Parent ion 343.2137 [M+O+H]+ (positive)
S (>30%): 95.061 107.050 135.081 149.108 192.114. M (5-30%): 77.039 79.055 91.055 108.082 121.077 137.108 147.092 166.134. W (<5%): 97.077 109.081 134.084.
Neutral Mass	326.2107
Formula	C19H26N4O
Fragments	192.114 C10H14N3O+, 166.134 C9H16N3+, 121.077 C7H9N2+, 95.061 C5H7N2+, 91.055 C7H7+
Groups	amide, aniline nitrogen, benzene ring, piperazine, pyrazole
Smiles	Cc1ccc(C)c(N2CCN(C(=O)Cc3c(C)n[nH]c3C)CC2)c1
Name	2-(3,5-dimethyl-1H-pyrazol-4-yl)-1-[4-(2,5-dimethylphenyl)piperazin-1-yl]ethan-1-one
Instrument	Bruker timsTOF Pro 2
Collision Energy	40 eV
Ccs	175.1
